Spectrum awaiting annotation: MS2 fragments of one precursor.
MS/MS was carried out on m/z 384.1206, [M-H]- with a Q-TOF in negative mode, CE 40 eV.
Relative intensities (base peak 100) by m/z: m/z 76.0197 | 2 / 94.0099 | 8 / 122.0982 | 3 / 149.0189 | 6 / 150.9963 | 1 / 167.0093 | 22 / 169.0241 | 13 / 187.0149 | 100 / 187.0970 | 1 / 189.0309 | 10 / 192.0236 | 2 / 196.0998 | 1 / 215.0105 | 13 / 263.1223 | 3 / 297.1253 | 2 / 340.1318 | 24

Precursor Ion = C17H20F2N3O3S-
Formula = C17H21F2N3O3S
Groups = carboxylic acid, amide, thiophene, pyrazole
Smiles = Cn1nc(C(F)F)c2cc(C(=O)NC(CC3CCCCC3)C(=O)O)sc21
